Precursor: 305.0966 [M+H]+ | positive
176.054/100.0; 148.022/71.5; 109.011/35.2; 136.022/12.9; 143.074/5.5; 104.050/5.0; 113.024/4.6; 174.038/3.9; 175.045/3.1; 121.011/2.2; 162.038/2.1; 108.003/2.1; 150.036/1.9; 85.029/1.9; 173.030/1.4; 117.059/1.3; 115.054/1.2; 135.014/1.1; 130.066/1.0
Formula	C15H16N2O3S
Smiles	O=C(O)C1CC1C(=O)NCCCc1nc2ccccc2s1
Instrument	Bruker timsTOF Pro 2
Collision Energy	60 eV
Ccs	171.4
